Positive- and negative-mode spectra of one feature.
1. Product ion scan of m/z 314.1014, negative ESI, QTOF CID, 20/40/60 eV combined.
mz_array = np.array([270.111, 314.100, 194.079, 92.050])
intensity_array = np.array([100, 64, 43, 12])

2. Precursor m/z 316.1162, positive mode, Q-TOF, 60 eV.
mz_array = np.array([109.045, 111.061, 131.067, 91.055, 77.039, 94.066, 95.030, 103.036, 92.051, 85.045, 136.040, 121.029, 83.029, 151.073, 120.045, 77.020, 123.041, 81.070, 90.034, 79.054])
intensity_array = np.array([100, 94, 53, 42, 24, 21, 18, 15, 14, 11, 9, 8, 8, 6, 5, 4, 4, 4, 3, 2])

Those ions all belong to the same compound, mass 315.1087 from 314.1014 as [M-H]-, 315.1089 from 316.1162 as [M+H]+.
Question: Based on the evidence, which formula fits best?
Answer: C15H16F3NO3
Question: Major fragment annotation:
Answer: from the [M-H]- precursor, 270.111 C14H15F3NO-; 92.050 C6H6N-
Question: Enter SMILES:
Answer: O=C(O)c1cccc(NC(=O)C2CCCC(C(F)(F)F)C2)c1
